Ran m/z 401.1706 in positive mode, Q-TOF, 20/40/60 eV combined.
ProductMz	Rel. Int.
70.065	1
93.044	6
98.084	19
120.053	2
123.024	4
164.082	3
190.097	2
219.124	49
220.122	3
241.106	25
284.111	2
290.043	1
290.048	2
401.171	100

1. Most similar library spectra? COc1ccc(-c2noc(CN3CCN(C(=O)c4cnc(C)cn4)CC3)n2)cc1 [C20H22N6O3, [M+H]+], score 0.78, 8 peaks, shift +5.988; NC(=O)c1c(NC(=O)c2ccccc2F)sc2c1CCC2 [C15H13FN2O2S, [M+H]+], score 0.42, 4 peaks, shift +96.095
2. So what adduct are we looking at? [M+Na]+
3. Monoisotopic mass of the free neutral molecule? 378.1804
4. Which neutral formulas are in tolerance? C18H35O2PS2 (-0.6 ppm), C20H22N6O2 (+2.5 ppm), C12H23F5N6O2 (+2.9 ppm); 80 CHNOPSFCl formulas within 10 ppm
5. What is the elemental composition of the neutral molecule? C20H22N6O2
6. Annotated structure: Cc1ccc(-c2noc(CN3CCN(C(=O)c4cnc(C)cn4)CC3)n2)cc1
